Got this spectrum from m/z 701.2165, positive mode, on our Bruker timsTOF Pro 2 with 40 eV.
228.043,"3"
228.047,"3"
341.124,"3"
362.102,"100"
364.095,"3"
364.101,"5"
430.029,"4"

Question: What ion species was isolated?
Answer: [2M+Na]+
Question: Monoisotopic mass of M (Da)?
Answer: 339.1140
Question: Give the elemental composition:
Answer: C16H21NO5S
Question: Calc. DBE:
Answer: 7
Question: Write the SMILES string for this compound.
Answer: c1(CC(=O)OC)cc(OC)ccc1S(=O)(=O)N1CCC=C(C)C1
